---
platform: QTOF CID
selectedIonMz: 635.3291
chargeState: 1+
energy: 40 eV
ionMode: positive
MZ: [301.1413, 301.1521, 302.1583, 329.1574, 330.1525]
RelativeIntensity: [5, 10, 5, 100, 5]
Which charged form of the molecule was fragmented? [2M+Na]+
What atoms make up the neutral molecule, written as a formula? C15H22N4O3
